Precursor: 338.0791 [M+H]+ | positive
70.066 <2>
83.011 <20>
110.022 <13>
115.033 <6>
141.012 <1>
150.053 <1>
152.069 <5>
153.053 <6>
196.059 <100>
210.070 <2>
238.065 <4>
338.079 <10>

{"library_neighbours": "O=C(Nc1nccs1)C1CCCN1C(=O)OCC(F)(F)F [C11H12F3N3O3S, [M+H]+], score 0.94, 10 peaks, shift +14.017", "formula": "C12H14F3N3O3S", "fragments": "152.069 C6H9F3N+, 110.022 C3H3F3N+, 83.011 C2H2F3+", "groups": "amide; carbamate; pyrrolidine; thiazole; trifluoromethyl", "smiles": "CN(C(=O)C1CCCN1C(=O)OCC(F)(F)F)c1nccs1", "instrument": "Bruker timsTOF Pro 2", "collision_energy": "stepped 20/40/60 eV", "ccs": "168.2"}
